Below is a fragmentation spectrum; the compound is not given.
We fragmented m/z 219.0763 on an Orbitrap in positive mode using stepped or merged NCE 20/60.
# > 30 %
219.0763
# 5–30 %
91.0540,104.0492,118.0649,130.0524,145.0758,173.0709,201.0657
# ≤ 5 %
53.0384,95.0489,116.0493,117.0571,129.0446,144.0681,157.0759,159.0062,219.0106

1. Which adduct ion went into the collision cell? [M+H]+
2. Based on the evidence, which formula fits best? C11H10N2O3
3. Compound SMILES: c1cc(C)nc2c1c(=O)c(C(=O)O)cn2C
